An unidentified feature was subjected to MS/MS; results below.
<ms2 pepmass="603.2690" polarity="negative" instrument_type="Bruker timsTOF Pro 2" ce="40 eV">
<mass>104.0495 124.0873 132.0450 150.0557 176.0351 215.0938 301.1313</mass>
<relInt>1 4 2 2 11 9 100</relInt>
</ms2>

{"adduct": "[2M-H]-", "formula": "C15H18N4O3", "groups": "carboxylic acid, urea, benzene ring, pyrazole", "smiles": "CC(C)n1cc(NC(=O)NCc2cccc(C(=O)O)c2)cn1"}
